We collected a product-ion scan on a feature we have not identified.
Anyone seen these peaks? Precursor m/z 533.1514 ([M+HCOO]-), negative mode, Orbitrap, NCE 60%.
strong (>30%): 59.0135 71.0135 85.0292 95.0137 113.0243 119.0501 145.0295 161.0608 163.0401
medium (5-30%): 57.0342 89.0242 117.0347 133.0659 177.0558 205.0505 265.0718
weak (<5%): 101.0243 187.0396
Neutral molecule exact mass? 488.1530
Proposed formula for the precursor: C22H29O15-
Peak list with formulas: 163.0401 C9H7O3-; 161.0608 C10H9O2-; 145.0295 C9H5O2-; 113.0243 C5H5O3-; 85.0292 C4H5O2-
Interpret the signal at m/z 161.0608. C10H9O2-
What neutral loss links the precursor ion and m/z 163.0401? C13H22O12
Substructure-indicative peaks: 163.0401 = coumarate, 113.0243 = hexuronic-acid or hexose ring fragment, 59.0135 = acetate or sugar cross-ring ion
Chemical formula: C21H28O13
double_bond_equivalents: 8
Chemical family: Cinnamic acids and derivatives / Hydroxycinnamic acids and derivatives
Substructure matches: ester, phenol, alcohol, glycoside, benzene ring
Predicted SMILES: C1(O)C(CO)OC(OC2C(O)OC(COC(=O)C=Cc3ccc(O)cc3)C(O)C2O)C(O)C1O
